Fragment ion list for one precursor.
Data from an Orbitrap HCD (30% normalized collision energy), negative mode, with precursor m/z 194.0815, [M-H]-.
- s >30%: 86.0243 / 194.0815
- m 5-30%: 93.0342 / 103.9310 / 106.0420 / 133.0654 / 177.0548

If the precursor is [M-H]-, then M = 194.0815 + 1.0073 = 195.0888 Da.
Note: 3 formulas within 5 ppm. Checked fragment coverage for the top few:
C5H14ClN5O +0.5 ppm, 0%
C8H15F2NS -2.8 ppm, 5%
C10H13NO3 -3.9 ppm, 96%
Since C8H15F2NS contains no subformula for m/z 86.0243, and C10H13NO3 yields C3H4NO2-, the latter is preferred.
Looks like C10H13NO3 is the answer: fragments fit, -3.9 ppm, RDBE 5.
Major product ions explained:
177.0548 C10H9O3-, loss of ammonia (H3N)
133.0654 C9H9O-, loss of CH3NO2
106.0420 C7H6O-, loss of C3H6NO2
93.0342 C6H5O-, loss of C4H7NO2
86.0243 C3H4NO2-, loss of C7H8O
Bond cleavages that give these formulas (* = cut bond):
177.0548 *C(C)(Cc1ccc(O)cc1)C(=O)O
133.0654 *C(*)(C)Cc1ccc(O)cc1
106.0420 *Cc1ccc(O)cc1
93.0342 *c1ccc(O)cc1
Identified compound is Metyrosine; C10H13NO3; CC(N)(Cc1ccc(O)cc1)C(=O)O
